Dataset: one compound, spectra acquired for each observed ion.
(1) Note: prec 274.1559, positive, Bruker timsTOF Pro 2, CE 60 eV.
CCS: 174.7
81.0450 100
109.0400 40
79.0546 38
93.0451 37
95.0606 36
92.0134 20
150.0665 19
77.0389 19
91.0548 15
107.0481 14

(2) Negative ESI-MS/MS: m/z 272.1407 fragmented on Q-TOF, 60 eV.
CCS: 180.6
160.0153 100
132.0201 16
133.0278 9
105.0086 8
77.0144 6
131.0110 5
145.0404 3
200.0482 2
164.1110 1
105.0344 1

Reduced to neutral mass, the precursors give 273.1486 from 274.1559 as [M+H]+, 273.1480 from 272.1407 as [M-H]-.
formula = C15H19N3O2
fragments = from the [M+H]+ precursor, 150.0665 C7H8N3O+, 93.0451 C5H5N2+, 91.0548 C7H7+, 79.0546 C6H7+, 77.0389 C6H5+
smiles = Cc1noc2ncc(NC(=O)CCC3CCCC3)cc12
